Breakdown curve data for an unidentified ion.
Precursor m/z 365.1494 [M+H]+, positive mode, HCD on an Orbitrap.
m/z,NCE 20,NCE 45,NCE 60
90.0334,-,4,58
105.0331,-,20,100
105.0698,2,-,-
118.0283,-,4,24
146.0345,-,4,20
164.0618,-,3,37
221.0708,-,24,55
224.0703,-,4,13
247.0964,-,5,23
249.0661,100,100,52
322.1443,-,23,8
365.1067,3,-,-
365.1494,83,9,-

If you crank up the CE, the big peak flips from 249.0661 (C15H9N2O2+) to 105.0331 (C7H5O+).
Assign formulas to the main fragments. 249.0661 C15H9N2O2+; 221.0708 C14H9N2O+; 105.0331 C7H5O+. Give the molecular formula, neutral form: C21H20N2O4. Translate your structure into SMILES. CC(C)(C)C(=O)COC(=O)c1cccc(-c2nnc(-c3ccccc3)o2)c1.
